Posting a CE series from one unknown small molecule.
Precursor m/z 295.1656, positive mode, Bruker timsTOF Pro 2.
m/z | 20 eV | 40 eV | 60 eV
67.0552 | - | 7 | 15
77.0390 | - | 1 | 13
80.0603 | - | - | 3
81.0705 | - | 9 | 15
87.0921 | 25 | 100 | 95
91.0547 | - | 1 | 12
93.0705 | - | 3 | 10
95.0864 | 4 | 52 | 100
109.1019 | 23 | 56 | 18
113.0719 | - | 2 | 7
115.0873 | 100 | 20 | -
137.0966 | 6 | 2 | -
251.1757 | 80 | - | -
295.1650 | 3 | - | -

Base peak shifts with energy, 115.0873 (C5H11N2O+) first, then 95.0864 (C7H11+) at the top of the ramp.
Q: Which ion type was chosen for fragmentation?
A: [M+H]+
Q: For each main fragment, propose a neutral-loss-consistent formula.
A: 251.1757 C14H23N2O2+, 115.0873 C5H11N2O+, 109.1019 C8H13+, 95.0864 C7H11+, 91.0547 C7H7+, 87.0921 C4H11N2+, 81.0705 C6H9+, 67.0552 C5H7+
Q: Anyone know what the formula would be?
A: C15H22N2O4
Q: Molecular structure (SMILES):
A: O=C(O)C(=O)N1CCN(C(=O)CC2CC3CCC2C3)CC1
